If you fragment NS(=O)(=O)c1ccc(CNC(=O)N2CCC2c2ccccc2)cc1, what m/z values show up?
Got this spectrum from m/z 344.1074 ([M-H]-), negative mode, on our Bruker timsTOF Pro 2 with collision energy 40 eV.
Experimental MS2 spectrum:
{119.061, 39%} {156.013, 28%} {169.021, 12%} {183.023, 39%} {197.039, 9%} {211.019, 100%} {240.046, 66%} {316.075, 4%} {344.108, 5%}
CCS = 180.1
